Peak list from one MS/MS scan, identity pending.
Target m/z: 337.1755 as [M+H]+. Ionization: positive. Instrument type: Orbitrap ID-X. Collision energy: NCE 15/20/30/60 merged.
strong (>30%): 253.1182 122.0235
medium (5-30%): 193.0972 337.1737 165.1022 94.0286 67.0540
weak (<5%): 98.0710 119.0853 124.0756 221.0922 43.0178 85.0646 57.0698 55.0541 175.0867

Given [M+H]+, one obtains M = 337.1755 - 1.0073 = 336.1682 Da.
Filtering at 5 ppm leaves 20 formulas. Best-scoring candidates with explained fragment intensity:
C17H24N2O5 -0.9 ppm, 98%
C10H24N8O3S -2.9 ppm, 69%
C10H21FN8O4 +3.7 ppm, 69%
We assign C17H24N2O5, which fits the MS/MS peaks best (-0.9 ppm; RDBE = 7).
Breaking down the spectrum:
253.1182 C12H17N2O4+, loss of C5H8O
221.0922 C11H13N2O3+, loss of C6H12O2
193.0972 C10H13N2O2+, loss of C7H12O3
165.1022 C9H13N2O+, loss of C8H12O4
124.0756 C7H10NO+, loss of C10H15NO4
122.0235 C6H4NO2+, loss of C11H21NO3
94.0286 C5H4NO+, loss of C12H21NO4
67.0540 C5H7+, loss of C12H18N2O5
The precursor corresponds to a C17H24N2O5 species with structure COC(=O)C(NC(=O)c1ccnc(OC2CCOCC2)c1)C(C)C.
